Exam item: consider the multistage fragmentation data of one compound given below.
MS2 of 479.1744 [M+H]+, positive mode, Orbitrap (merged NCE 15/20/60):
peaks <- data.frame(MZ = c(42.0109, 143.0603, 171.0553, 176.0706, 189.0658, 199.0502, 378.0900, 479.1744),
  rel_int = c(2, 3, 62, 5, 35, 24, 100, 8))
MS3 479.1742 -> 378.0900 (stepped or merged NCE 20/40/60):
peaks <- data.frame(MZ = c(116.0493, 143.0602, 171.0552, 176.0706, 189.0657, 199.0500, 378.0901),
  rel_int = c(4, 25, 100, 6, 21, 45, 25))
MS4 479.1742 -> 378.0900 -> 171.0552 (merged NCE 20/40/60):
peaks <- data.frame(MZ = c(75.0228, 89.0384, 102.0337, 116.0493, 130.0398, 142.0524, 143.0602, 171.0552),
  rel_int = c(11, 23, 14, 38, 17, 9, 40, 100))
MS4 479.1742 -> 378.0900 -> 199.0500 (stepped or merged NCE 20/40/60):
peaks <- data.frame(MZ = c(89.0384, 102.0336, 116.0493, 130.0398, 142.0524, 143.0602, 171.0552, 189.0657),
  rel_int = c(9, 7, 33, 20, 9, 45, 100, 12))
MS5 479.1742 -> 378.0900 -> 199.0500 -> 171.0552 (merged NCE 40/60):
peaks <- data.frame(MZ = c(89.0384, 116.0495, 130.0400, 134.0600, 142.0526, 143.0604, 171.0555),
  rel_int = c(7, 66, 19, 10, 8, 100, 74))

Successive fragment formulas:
C25H27N4O4S+ -(C5H11NO)-> C20H16N3O3S+
1. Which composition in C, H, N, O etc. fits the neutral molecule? C25H26N4O4S
2. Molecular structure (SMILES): COc1ccc(C)cc1-n1c(SCC(=O)NCC2CCCO2)nc2c([nH]c3ccccc32)c1=O
